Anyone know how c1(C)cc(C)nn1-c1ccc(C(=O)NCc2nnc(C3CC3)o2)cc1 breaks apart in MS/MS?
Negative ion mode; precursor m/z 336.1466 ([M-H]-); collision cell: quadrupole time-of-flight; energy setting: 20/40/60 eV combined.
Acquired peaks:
84.0457, 30; 109.0410, 792; 214.0988, 39; 237.0786, 39; 252.1025, 696; 282.1250, 51; 309.1360, 210; 336.1472, 999
